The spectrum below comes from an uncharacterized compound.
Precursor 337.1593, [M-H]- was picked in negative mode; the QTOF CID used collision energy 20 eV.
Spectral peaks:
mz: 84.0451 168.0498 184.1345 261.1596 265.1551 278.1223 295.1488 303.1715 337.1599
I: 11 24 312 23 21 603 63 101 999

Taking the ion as [M-H]-, the neutral mass is 337.1593 + 1.0073 = 338.1666 Da.
42 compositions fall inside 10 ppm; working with C17H26N2O3S (+0.5 ppm; RDBE 6).
How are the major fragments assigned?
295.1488 C15H23N2O2S-, loss of ketene (C2H2O)
278.1223 C15H20NO2S-, loss of C2H5NO
184.1345 C10H18NO2-, loss of C7H7NOS
Candidate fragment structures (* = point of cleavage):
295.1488 *NC(CC(=O)NCC1CC(C)OC(C)C1)c1cccs1
278.1223 *C(CC(=O)NCC1CC(C)OC(C)C1)c1cccs1
184.1345 *CC(=O)NCC1CC(C)OC(C)C1
Taken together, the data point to O1C(C)CC(CNC(=O)CC(NC(C)=O)c2cccs2)CC1C (C17H26N2O3S).
